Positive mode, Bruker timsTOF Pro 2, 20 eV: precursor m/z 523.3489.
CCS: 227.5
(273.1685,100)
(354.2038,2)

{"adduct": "[2M+Na]+", "neutral_mass": "250.1794", "formula": "C13H22N4O"}
